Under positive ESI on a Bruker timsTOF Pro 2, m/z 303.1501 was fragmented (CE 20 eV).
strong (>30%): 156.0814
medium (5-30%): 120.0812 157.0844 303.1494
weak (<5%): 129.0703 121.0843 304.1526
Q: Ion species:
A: [M+H]+
Q: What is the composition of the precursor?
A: C20H19N2O+
Q: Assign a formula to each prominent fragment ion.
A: 156.0814 C11H10N+; 120.0812 C8H10N+
Q: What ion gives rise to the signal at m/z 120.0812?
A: C8H10N+
Q: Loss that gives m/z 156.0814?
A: C9H9NO
Q: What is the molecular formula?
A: C20H18N2O
Q: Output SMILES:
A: c1cccc2c(NCC(=O)N3CCc4ccccc43)cccc12
